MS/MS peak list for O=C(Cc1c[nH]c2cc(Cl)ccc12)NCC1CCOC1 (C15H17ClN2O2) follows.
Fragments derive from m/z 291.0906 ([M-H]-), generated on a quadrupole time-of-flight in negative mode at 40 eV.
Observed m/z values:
Big peaks: m/z 162.012 [C9H5ClN-], 164.027 [C9H7ClN-]
Mid-size peaks: m/z 128.051 [C9H6N-], 291.090 [C15H16ClN2O2-]
Small peaks: m/z 150.011 [C8H5ClN-], 163.019, 191.015
